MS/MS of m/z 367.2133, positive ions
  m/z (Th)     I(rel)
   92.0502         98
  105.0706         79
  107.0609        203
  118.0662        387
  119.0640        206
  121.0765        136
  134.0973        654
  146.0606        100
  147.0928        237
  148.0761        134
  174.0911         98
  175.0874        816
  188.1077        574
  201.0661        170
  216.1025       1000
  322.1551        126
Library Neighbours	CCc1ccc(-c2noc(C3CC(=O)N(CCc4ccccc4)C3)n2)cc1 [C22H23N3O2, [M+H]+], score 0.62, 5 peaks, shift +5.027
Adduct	[M+H]+
Neutral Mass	366.2056
Candidate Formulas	C21H26N4O2 (+1.2 ppm), C11H27FN10OS (-3.8 ppm), C20H31ClN2O2 (-3.8 ppm), C17H34O6S (-4.3 ppm), C13H31ClN8S (-5.6 ppm); 42 CHNOPSFCl formulas within 10 ppm
Formula	C21H26N4O2
Precursor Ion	C21H27N4O2+
Fragments	216.1025 C13H14NO2+; 175.0874 C10H11N2O+; 134.0973 C9H12N+
Smiles	c1(C)cc(CN(C)C)cc(NC(=O)C2CC(=O)N(C)C2c2cccnc2)c1
Name	N-{3-[(dimethylamino)methyl]-5-methylphenyl}-1-methyl-5-oxo-2-(pyridin-3-yl)pyrrolidine-3-carboxamide
Instrument	Bruker timsTOF Pro 2
Collision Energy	40 eV
Ccs	188.2
